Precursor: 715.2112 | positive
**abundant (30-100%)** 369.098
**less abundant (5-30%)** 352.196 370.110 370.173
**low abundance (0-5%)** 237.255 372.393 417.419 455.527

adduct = [2M+Na]+
neutral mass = 346.1100
formula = C16H18N4O3S
instrument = Bruker timsTOF Pro 2
collision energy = 60 eV
ccs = 261.8
